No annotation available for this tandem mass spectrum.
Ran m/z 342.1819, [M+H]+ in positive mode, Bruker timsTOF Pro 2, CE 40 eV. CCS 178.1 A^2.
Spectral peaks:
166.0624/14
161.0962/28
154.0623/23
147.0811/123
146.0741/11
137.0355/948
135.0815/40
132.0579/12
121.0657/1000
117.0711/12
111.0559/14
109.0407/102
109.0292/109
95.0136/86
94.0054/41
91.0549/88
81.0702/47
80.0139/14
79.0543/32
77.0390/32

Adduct [M+H]+ -> M = 342.1819 - 1.0073 = 341.1746 Da
Within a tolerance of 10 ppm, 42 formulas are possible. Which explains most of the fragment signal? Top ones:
C12H23N9OS 0.0 ppm, 100%
C16H24FN3O4 -1.4 ppm, 100%
C19H23N3O3 +2.0 ppm, 100%
C17H28NO4P -2.8 ppm, 100%
Parsimony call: C19H23N3O3 (+2.0 ppm, RDBE 10) beats C12H23N9OS, which covers the fragments equally but needs more heteroatom kinds.
Formulas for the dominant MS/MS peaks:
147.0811 C10H11O+, loss of C9H13N3O2
137.0355 C6H5N2O2+, loss of C13H19NO
135.0815 C9H11O+, loss of C10H13N3O2
121.0657 C8H9O+, loss of C11H15N3O2
109.0407 C5H5N2O+, loss of C14H19NO2
91.0549 C7H7+, loss of C12H17N3O3; benzyl/tropylium
81.0702 C6H9+, loss of C13H15N3O3
79.0543 C6H7+, loss of C13H17N3O3
77.0390 C6H5+, loss of C13H19N3O3; phenyl
Interpreted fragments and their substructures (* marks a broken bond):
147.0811 *CCC(*)c1ccc(OC)cc1
137.0355 *C(=O)c1ccc(=O)n(C)n1
135.0815 *CC(*)c1ccc(OC)cc1
121.0657 *C(*)c1ccc(OC)cc1
The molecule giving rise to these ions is COc1ccc(C2CCCCCN2C(=O)c2ccc(=O)n(C)n2)cc1 (C19H23N3O3).
